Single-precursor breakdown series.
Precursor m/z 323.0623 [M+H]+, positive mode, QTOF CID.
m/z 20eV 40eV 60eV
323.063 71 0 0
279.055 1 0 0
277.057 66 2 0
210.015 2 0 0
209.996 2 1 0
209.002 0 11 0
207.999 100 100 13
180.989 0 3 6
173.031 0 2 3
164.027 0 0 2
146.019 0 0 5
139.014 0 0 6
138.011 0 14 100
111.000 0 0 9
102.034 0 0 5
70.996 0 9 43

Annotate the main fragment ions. 277.057 C14H14ClN2S+, 207.999 C10H7ClNS+
From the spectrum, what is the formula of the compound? C15H15ClN2O2S
Suggested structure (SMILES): O=C(O)C1CCCN1Cc1csc(-c2ccc(Cl)cc2)n1
What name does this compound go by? 1-{[2-(4-chlorophenyl)-1,3-thiazol-4-yl]methyl}pyrrolidine-2-carboxylic acid
